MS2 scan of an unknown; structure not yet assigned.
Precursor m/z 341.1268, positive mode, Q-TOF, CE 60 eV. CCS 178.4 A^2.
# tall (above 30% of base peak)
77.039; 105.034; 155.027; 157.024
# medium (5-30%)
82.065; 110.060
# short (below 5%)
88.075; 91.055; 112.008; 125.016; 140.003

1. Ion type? [M+H]+
2. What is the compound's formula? C16H21ClN2O4
3. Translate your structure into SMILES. COCCN1CC(C(=O)NCc2ccc(OC)c(Cl)c2)CC1=O
